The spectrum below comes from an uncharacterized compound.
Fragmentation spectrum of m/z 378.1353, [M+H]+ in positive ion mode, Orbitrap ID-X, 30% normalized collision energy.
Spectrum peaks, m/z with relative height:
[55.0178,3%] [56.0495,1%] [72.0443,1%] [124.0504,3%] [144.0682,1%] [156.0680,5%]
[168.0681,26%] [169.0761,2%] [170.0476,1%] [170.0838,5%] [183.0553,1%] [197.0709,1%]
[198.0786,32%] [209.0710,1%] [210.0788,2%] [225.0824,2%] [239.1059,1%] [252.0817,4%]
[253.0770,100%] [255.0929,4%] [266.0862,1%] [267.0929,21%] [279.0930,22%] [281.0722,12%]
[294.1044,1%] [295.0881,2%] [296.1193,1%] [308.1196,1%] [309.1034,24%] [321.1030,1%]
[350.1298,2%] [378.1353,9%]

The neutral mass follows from [M+H]+ as 378.1353 - 1.0073 = 377.1280 Da.
We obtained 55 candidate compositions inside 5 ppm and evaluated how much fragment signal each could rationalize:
C20H16FN5O2 -2.1 ppm, 100%
C11H18F2N9O2P -2.4 ppm, 100%
C21H20N3O2P -3.4 ppm, 100%
Product-ion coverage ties C20H16FN5O2 with C21H20N3O2P; formula assigned as C20H16FN5O2 (-2.1 ppm, RDBE 15).
Interpreting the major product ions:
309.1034 C18H14FN2O2+, loss of C2H3N3
281.0722 C16H10FN2O2+, loss of C4H7N3
279.0930 C17H12FN2O+, loss of C3H5N3O
267.0929 C16H12FN2O+, loss of C4H5N3O
255.0929 C15H12FN2O+, loss of C5H5N3O
253.0770 C15H10FN2O+, loss of C5H7N3O
55.0178 C3H3O+, loss of C17H14FN5O
Compound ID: N-[5-(4-fluorophenoxy)isoquinolin-8-yl]-3-(1H-1,2,3-triazol-1-yl)propanamide; molecular formula C20H16FN5O2; SMILES O=C(CCn1ccnn1)Nc1ccc(Oc2ccc(F)cc2)c2ccncc12
